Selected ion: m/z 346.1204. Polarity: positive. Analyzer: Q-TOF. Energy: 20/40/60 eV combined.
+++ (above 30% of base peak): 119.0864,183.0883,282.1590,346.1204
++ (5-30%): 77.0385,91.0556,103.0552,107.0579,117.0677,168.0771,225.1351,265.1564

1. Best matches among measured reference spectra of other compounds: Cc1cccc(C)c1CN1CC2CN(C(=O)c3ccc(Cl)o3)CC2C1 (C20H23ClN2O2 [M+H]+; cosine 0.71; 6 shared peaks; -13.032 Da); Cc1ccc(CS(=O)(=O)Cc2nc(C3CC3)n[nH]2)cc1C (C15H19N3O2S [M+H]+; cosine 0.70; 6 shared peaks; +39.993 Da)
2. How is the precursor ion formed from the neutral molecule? [M+Na]+
3. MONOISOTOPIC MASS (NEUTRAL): 323.1304
4. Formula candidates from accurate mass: C23H17NO (+0.5 ppm), C15H21N3O3S (+2.5 ppm), C7H17F4N7O3 (-5.3 ppm), C15H24ClF2NS (+8.0 ppm), C20H21NOS (-9.9 ppm); 42 CHNOPSFCl formulas within 10 ppm
5. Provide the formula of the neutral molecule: C15H21N3O3S
6. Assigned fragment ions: 119.0864 C9H11+; 103.0552 C8H7+; 91.0556 C7H7+; 77.0385 C6H5+
7. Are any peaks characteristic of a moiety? 91.0556 = benzyl/tropylium; 77.0385 = phenyl
8. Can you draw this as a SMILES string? CCCn1c(CO)nnc1S(=O)(=O)Cc1c(C)cccc1C
9. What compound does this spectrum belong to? {5-[(2,6-dimethylphenyl)methanesulfonyl]-4-propyl-4H-1,2,4-triazol-3-yl}methanol
